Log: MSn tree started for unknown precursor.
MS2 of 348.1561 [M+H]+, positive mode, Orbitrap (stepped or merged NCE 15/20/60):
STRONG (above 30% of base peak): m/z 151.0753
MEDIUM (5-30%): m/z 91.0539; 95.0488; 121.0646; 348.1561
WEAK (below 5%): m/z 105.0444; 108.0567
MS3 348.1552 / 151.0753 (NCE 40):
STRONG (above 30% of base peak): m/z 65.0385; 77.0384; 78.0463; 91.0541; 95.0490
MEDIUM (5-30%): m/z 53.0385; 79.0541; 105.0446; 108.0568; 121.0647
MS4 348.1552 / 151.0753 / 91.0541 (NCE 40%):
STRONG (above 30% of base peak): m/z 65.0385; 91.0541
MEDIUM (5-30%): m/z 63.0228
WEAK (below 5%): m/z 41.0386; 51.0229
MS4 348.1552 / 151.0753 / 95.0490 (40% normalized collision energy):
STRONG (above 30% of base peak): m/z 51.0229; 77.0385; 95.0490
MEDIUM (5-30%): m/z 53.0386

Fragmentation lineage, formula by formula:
C17H22N3O5+, minus C8H11N3O3 gives C9H11O2+, minus C2H4O2 gives C7H7+
C17H22N3O5+, minus C8H11N3O3 gives C9H11O2+, minus C3H4O gives C6H7O+
Which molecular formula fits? C17H21N3O5
Resolved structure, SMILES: c1c(CNC(=O)c2cc(C(=O)OCC)n(C)n2)cc(OC)cc1OC
